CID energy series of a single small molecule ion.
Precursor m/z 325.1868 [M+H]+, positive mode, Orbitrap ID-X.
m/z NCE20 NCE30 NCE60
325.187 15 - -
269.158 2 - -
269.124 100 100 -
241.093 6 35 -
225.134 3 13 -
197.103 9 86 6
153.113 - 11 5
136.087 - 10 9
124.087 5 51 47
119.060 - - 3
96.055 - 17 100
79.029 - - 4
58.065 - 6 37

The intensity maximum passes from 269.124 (C11H17N4O4+) at low energy to 96.055 (C4H6N3+) at high energy.
1. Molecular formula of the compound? C15H24N4O4
2. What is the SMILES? CC1(C)c2c(c(N)nn2C(=O)OCC)CN1C(=O)OC(C)(C)C
